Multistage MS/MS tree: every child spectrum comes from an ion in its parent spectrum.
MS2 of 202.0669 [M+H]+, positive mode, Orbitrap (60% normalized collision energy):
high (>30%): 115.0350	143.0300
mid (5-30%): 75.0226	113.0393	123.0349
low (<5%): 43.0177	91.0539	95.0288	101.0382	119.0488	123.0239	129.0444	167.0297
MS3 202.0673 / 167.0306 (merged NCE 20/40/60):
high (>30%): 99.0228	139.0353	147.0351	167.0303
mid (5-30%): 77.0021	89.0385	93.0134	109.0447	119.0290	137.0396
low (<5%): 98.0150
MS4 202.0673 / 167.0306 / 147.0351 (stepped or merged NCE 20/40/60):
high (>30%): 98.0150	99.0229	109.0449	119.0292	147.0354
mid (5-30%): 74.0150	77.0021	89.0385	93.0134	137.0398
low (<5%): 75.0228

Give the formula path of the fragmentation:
C9H10F2NO2+, minus H5NO gives C9H5F2O+
1. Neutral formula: C9H9F2NO2
2. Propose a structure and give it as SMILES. NC(CC(=O)O)c1ccc(F)cc1F
